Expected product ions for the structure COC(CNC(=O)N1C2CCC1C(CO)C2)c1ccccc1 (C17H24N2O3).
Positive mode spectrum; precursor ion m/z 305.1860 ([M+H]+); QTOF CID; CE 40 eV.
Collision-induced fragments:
Intense (over 30%): 128.1075 120.0813 111.0810 93.0706 91.0550 77.0393 67.0550
Moderate (5 to 30%): 154.0863 110.0971 103.0549 81.0706
Faint (up to 5%): 136.0766 82.0659 79.0550 65.0395
Collision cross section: 172.6
